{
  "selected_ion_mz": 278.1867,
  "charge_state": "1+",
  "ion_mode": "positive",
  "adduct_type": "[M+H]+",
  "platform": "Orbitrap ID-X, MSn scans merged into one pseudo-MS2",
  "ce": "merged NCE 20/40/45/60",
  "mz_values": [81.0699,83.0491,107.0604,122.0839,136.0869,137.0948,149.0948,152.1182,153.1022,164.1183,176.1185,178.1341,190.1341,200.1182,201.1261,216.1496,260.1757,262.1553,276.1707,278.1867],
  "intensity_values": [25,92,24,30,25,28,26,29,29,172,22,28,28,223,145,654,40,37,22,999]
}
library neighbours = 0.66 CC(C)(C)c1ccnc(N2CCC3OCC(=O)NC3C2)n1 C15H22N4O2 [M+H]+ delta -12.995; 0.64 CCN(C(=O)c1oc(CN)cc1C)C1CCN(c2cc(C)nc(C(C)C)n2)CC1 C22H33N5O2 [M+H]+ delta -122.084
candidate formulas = C8H23N9S (-1.0 ppm), C15H23N3O2 (+1.4 ppm), C12H24FN3O3 (-2.7 ppm), C10H24ClN7 (+4.5 ppm), C13H28NO3P (-4.5 ppm)
formula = C15H23N3O2
groups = carboxylic acid; piperidine; pyrimidine
smiles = Cc1cc(C(C)C)nc(N2CCC(CC(=O)O)CC2)n1
name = 2-{1-[4-methyl-6-(propan-2-yl)pyrimidin-2-yl]piperidin-4-yl}acetic acid
